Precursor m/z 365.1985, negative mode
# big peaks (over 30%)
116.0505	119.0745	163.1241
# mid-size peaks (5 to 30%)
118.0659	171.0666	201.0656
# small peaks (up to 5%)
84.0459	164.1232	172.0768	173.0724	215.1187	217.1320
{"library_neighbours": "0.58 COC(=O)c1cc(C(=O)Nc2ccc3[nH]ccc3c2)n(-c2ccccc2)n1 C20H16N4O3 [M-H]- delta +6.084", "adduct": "[M-H]-", "formula": "C21H26N4O2", "smiles": "Cc1cc(CN(C)C)cc(NC(=O)C2CC(=O)N(C)C2c2cccnc2)c1", "instrument": "Bruker timsTOF Pro 2", "collision_energy": "60 eV", "ccs": "201.7"}
